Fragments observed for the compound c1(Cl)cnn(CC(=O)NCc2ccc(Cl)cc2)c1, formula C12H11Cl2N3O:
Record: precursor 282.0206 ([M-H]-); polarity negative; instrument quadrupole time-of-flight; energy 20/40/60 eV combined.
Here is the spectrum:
**abundant (30-100%)** 100.991 [C3H2ClN2-] 282.020 [C12H10Cl2N3O-]
**less abundant (5-30%)** 138.013 [C7H5ClN-] 166.007 [C8H5ClNO-]
**low abundance (0-5%)** 115.007 [C4H4ClN2-]
CCS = 174.6
